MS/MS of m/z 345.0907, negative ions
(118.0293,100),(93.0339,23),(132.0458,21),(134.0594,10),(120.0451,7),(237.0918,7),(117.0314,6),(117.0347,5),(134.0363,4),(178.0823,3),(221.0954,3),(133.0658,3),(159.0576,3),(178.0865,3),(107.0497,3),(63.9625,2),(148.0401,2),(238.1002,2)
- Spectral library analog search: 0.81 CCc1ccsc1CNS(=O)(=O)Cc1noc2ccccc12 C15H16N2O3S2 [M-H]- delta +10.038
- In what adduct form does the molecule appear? [M-H]-
- Possible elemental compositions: C17H18N2O4S (-2.2 ppm), C20H17F3S (-6.7 ppm), C14H25ClF2OS2 (-6.8 ppm), C20H14N2O4 (+7.6 ppm); 95 CHNOPSFCl formulas within 10 ppm
- Assigned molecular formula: C17H18N2O4S
- Which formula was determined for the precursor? C17H17N2O4S-
- Which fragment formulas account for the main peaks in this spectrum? 134.0594 C8H8NO-, 132.0458 C8H6NO-, 120.0451 C7H6NO-, 118.0293 C7H4NO-, 117.0347 C8H5O-
- Structure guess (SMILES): c1cc(CNS(=O)(=O)Cc2noc3ccccc23)cc(C)c1OC
- Chemical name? 1-(1,2-benzoxazol-3-yl)-N-[(4-methoxy-3-methylphenyl)methyl]methanesulfonamide
- Instrument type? Bruker timsTOF Pro 2
- Energy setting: 40 eV
- CCS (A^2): 182.4
